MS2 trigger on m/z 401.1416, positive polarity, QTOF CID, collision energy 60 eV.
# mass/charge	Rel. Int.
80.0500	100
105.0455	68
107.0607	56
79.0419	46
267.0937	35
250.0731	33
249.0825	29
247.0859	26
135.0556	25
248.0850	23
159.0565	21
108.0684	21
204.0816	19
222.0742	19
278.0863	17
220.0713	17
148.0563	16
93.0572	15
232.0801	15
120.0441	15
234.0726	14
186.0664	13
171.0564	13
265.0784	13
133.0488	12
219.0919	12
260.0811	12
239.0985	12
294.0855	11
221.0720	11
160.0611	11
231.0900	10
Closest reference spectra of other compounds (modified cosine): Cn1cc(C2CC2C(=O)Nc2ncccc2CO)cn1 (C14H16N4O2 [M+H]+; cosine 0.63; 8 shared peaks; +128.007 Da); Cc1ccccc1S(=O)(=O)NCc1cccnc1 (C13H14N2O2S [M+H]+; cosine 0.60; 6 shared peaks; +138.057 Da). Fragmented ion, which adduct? [M+H]+. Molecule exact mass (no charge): 400.1336. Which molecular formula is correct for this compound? C23H17FN4O2. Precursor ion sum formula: C23H18FN4O2+. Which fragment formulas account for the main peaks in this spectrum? 267.0937 C16H12FN2O+, 249.0825 C16H10FN2+, 247.0859 C16H11N2O+, 107.0607 C6H7N2+, 80.0500 C5H6N+. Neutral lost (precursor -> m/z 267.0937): C7H6N2O. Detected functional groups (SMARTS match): lactam; phenol; benzene ring; pyridine; pyrazole; aryl fluoride. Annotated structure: c1(-c2ccccc2O)n[nH]c2c1C(c1ccccc1F)N(Cc1ccncc1)C2=O.
